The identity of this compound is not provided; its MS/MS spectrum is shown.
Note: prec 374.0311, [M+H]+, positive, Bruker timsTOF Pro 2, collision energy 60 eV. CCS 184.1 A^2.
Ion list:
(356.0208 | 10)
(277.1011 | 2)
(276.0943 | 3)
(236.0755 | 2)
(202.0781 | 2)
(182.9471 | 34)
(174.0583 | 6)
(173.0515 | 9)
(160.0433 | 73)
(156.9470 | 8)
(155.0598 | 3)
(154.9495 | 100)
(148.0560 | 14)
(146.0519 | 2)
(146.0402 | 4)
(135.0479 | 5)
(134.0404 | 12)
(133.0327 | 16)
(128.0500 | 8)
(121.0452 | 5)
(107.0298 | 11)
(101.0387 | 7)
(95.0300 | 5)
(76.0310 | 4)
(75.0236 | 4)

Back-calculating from [M+H]+, 374.0311 - 1.0073 yields a neutral mass of 373.0238 Da.
The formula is C17H13BrFN3O (+3.3 ppm, RDBE 12).
Diagnostic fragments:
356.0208 C17H12BrFN3+, loss of water (H2O)
174.0583 C10H7FN2+, loss of C7H7BrNO
173.0515 C10H6FN2+, loss of C7H8BrNO
160.0433 C9H5FN2+, loss of C8H9BrNO
154.9495 C6H4Br+, loss of C11H10FN3O
146.0402 C9H5FN+, loss of C8H9BrN2O
95.0300 C6H4F+, loss of C11H10BrN3O
Cleavage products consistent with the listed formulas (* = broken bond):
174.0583 *c1cc(C)n(-c2cccc(F)c2)n1
173.0515 *c1cc(C)n(-c2cccc(F)c2)n1
160.0433 *c1cc(*)n(-c2cccc(F)c2)n1
154.9495 *c1cccc(Br)c1
The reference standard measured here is 3-bromo-N-[1-(3-fluorophenyl)-5-methyl-1H-pyrazol-3-yl]benzamide, C17H13BrFN3O, Cc1cc(NC(=O)c2cccc(Br)c2)nn1-c1cccc(F)c1.
